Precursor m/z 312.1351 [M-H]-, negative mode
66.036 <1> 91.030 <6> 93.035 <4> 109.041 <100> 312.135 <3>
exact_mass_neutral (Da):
313.1426
Proposed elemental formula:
C17H19N3O3
Write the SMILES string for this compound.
c1ccccc1OCCN1CC(NC(=O)c2ccc[nH]2)CC1=O
Which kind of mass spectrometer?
Bruker timsTOF Pro 2
Energy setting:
20/40/60 eV combined
CCS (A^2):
175.7
